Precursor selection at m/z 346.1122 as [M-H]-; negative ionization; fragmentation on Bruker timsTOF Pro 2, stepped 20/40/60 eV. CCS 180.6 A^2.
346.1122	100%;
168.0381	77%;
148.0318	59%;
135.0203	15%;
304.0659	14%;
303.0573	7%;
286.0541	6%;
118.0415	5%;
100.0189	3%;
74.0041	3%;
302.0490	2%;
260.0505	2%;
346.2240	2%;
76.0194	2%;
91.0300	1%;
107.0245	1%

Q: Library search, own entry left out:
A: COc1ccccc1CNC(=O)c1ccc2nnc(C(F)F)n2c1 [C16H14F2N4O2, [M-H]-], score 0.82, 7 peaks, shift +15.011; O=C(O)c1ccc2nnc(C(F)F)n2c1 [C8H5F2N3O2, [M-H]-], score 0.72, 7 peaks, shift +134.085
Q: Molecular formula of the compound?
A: C16H15F2N5O2
Q: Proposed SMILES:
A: CC(C)Oc1ncccc1NC(=O)c1ccc2nnc(C(F)F)n2c1
